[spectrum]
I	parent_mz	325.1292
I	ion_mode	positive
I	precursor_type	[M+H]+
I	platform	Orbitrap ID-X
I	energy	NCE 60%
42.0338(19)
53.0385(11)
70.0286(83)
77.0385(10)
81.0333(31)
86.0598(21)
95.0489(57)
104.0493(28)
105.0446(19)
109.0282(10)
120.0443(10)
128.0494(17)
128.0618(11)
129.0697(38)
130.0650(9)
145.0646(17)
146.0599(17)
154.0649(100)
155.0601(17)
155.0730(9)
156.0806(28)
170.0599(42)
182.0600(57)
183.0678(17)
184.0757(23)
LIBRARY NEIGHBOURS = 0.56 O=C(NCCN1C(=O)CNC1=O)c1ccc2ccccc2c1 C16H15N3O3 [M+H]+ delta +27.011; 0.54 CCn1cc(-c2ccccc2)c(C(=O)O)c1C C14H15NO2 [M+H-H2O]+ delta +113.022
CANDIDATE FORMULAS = C9H17F5N4O3 (-0.5 ppm), C14H20ClF3N2O (+0.9 ppm), C17H16N4O3 (-1.0 ppm), C10H13FN10O2 (+3.8 ppm), C17H19ClF2N2 (+4.4 ppm); 26 CHNOPSFCl formulas within 5 ppm
FORMULA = C17H16N4O3
FRAGMENTS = 86.0598 C4H8NO+; 81.0333 C5H5O+; 70.0286 C3H4NO+; 53.0385 C4H5+; 42.0338 C2H4N+
DIAGNOSTIC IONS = 77.0385 = phenyl
SMILES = O=C(c1nnn(-c2ccccc2)c1-c1ccco1)N1CCOCC1
